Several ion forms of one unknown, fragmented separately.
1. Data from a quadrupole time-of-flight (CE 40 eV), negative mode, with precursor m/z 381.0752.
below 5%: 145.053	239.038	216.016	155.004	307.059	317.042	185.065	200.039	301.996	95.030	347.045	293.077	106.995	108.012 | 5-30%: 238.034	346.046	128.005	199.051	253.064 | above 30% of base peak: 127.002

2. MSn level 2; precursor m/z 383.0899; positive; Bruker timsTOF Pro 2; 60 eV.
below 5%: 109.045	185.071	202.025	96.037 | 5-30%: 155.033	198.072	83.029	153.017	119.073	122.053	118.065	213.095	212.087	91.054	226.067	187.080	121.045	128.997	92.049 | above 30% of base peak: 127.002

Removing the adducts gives 382.0825 from 381.0752 as [M-H]-; 382.0826 from 383.0899 as [M+H]+.
{"formula": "C17H19FN2O3S2", "fragments": "from the [M+H]+ precursor, 155.033 C8H8FS+, 153.017 C8H6FS+, 127.002 C6H4FS+, 119.073 C8H9N+, 118.065 C8H8N+", "smiles": "CC(Sc1ccccc1F)C(=O)Nc1cccc(S(=O)(=O)N(C)C)c1", "name": "N-[3-(dimethylsulfamoyl)phenyl]-2-[(2-fluorophenyl)sulfanyl]propanamide"}
